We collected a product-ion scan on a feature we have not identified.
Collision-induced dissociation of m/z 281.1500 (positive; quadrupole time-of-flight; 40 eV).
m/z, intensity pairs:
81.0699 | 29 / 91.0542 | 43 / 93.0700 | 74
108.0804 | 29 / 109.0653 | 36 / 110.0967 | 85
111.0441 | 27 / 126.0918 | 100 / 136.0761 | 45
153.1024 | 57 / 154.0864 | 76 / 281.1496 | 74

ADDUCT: [M+H]+
FORMULA: C14H20N2O4
SMILES: O=C(NC1CC2(C(=O)O)CC12)N1CCC2CCC(O)C21
